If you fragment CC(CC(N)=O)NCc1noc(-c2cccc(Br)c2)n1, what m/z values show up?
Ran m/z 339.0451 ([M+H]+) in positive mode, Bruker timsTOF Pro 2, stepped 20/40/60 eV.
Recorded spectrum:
[
280.009 / 100 "C11H11BrN3O+";
182.945 / 67;
154.950 / 40 "C6H4Br+";
339.045 / 8 "C13H16BrN4O2+";
181.961 / 6;
115.087 / 6 "C5H11N2O+";
238.982 / 4 "C9H8BrN2O+"
]
CCS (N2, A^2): 177.1
